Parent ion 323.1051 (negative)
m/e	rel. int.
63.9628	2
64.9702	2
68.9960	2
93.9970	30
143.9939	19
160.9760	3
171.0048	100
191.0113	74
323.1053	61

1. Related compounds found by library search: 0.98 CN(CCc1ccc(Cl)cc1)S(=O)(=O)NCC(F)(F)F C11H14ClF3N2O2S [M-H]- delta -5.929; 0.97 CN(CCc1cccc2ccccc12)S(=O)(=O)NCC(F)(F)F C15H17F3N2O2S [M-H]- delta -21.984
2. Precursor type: [M-H]-
3. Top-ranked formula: C13H19F3N2O2S
4. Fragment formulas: 171.0048 C3H5F2N2O2S-; 143.9939 C2H4F2NO2S-; 93.9970 CH4NO2S-
5. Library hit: {methyl[1-(4-methylphenyl)propan-2-yl]sulfamoyl}(2,2,2-trifluoroethyl)amine
6. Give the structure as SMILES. Cc1ccc(CC(C)N(C)S(=O)(=O)NCC(F)(F)F)cc1
7. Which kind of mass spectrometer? Bruker timsTOF Pro 2
8. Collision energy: stepped 20/40/60 eV
9. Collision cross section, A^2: 170.4
